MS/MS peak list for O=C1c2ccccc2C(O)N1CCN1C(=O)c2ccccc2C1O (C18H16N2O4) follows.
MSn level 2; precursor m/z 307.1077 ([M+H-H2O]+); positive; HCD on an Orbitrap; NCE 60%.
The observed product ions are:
ProductMz  Height  assignment
91.0542  13  C7H7+
104.0495  13  C7H6N+
119.0492  9  C8H7O+
132.0445  100  C8H6NO+
133.0285  23  C8H5O2+
147.0442  6  C9H7O2+
160.0759  12  C10H10NO+
176.0709  11  C10H10NO2+
